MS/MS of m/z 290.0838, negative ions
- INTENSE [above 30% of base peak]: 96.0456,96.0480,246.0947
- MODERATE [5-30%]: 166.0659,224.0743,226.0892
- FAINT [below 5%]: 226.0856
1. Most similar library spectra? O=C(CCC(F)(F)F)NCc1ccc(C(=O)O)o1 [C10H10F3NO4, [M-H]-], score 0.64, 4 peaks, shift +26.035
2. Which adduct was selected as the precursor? [M-H]-
3. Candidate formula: C15H14FNO4
4. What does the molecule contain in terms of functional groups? carboxylic acid; amide; benzene ring; furan; aryl fluoride
5. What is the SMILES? O=C(CCc1cccc(F)c1)NCc1ccc(C(=O)O)o1
6. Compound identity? 5-{[3-(3-fluorophenyl)propanamido]methyl}furan-2-carboxylic acid
7. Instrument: Bruker timsTOF Pro 2
8. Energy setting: 20 eV
9. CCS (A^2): 166.9
